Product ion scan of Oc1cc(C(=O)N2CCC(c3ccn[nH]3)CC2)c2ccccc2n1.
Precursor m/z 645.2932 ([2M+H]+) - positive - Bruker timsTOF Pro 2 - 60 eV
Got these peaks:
(89.037 0.03)
(135.092 0.03) "C8H11N2+"
(144.045 0.11) "C9H6NO+"
(150.102 0.06) "C8H12N3+"
(172.039 0.39) "C10H6NO2+"
(195.113 0.02)
(323.151 1.00) "C18H19N4O2+"
Collision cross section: 245.1
